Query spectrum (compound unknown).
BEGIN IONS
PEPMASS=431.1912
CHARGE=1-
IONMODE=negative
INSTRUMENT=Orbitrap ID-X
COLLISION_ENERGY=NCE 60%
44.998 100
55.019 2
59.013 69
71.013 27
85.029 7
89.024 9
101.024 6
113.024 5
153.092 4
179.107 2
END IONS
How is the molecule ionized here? [M+HCOO]-
Monoisotopic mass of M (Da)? 386.1941
Formula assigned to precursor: C20H31O10-
Label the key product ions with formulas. 89.024 C3H5O3-; 85.029 C4H5O2-; 71.013 C3H3O2-; 59.013 C2H3O2-; 44.998 CHO2-
Label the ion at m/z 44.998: CHO2-
m/z 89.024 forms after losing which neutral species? C17H26O7
Hallmark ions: 113.024 = hexuronic-acid or hexose ring fragment, 59.013 = acetate or sugar cross-ring ion
Top-ranked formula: C19H30O8
How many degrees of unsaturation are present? 5
Compound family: Lipids and lipid-like molecules > Fatty Acyls > Fatty acyl glycosides
Biosynthetic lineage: Terpenoids / Apocarotenoids / Megastigmanes
Substructures: ketone; alcohol; glycoside
Structure, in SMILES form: CC1=CC(=O)CC(C)(C)C1C=CC(CO)OC1OC(CO)C(O)C(O)C1O
